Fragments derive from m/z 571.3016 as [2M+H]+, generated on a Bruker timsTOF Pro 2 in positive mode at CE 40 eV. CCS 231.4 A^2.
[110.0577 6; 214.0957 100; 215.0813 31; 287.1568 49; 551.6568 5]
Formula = C16H19N3O2
Name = 3,3-dimethyl-4-[3-(1H-pyrazol-1-yl)benzoyl]morpholine
Smiles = CC1(C)COCCN1C(=O)c1cccc(-n2cccn2)c1
